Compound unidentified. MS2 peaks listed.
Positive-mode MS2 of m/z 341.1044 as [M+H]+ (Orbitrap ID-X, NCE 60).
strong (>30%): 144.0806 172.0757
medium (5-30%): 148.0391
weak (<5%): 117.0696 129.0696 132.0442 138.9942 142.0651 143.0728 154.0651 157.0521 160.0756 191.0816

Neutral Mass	340.0979
Precursor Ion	C19H18ClN2O2+
Fragments	172.0757 C11H10NO+, 144.0806 C10H10N+
Formula	C19H17ClN2O2
Rdbe	12
Groups	amide, benzene ring, pyridine, aryl chloride
Smiles	Cc1ccc2cc(CN(C)C(=O)c3cccc(Cl)c3)c(=O)[nH]c2c1
